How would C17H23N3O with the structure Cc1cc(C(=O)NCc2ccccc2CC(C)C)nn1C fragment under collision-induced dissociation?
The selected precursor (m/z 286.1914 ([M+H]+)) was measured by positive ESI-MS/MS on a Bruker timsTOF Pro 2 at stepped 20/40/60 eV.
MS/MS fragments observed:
strong (>30%): 105.0705 [C8H9+]
medium (5-30%): 147.1174 [C11H15+] 77.0396 [C6H5+] 79.0552 [C6H7+] 123.0558 [C6H7N2O+] 103.0548 [C8H7+] 119.0860 [C9H11+]
